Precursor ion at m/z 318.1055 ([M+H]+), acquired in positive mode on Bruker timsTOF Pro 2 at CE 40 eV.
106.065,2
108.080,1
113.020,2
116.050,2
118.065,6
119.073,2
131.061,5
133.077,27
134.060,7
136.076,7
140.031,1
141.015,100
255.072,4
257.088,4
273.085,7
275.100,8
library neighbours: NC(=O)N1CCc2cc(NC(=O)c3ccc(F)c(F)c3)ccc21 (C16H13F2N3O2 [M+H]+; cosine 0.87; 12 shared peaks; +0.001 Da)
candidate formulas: C8H15ClF3N7O (+1.1 ppm), C16H13F2N3O2 (+2.0 ppm), C9H21FN3O4PS (+2.5 ppm); 54 CHNOPSFCl formulas within 10 ppm
formula: C16H13F2N3O2
precursor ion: C16H14F2N3O2+
fragments: 275.100 C15H13F2N2O+; 141.015 C7H3F2O+; 133.077 C8H9N2+
smiles: NC(=O)N1CCc2cc(NC(=O)c3c(F)cccc3F)ccc21
